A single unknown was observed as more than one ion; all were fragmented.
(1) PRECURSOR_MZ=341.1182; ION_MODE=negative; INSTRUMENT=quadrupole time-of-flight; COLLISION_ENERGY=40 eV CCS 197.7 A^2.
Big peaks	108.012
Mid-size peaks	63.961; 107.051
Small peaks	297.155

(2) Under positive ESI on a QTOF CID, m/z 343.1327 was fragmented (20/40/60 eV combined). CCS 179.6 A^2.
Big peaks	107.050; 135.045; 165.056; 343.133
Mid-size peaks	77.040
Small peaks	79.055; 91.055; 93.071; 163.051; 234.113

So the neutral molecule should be 342.1255 from 341.1182 as [M-H]-; 342.1254 from 343.1327 as [M+H]+.
1. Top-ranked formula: C15H22N2O5S
2. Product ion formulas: from the [M+H]+ precursor, 165.056 C9H9O3+; 135.045 C8H7O2+; 107.050 C7H7O+; 79.055 C6H7+; 77.040 C6H5+
3. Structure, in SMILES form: CCNS(=O)(=O)C1CCN(Cc2cc(C(=O)O)ccc2OC)C1
